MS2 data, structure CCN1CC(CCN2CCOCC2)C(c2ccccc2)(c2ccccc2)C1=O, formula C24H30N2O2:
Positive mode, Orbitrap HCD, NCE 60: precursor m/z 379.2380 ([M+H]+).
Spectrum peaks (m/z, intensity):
  peak_mz    Height
-------------------
   82.065        80
   91.054       100
   96.081        22
   97.088        96
  128.062        25
  129.070        83
  143.086        49
  167.086        60
